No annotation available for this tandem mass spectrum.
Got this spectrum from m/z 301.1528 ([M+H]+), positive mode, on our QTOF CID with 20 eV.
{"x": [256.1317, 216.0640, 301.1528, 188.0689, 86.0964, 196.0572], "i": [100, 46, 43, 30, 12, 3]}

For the [M+H]+ case the neutral comes to 301.1528 - 1.0073 = 300.1455 Da.
Accurate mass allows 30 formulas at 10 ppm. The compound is C15H19F3N2O (+1.9 ppm, 6 rings plus double bonds).
Proposed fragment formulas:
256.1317 C14H17F3N+, loss of formamide (or NH3 + CO) (CH3NO)
216.0640 C10H9F3NO+, loss of C5H11N
188.0689 C9H9F3N+, loss of C6H11NO
86.0964 C5H12N+, loss of C10H8F3NO
Fragment-to-structure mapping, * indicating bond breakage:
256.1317 *C(C)(NCC1CCC1)c1cccc(C(F)(F)F)c1
216.0640 *C(C)(C(N)=O)c1cccc(C(F)(F)F)c1
188.0689 *NC(*)(C)c1cccc(C(F)(F)F)c1
86.0964 *NCC1CCC1
Everything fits C(F)(F)(F)c1cccc(C(C)(NCC2CCC2)C(N)=O)c1, a C15H19F3N2O molecule.
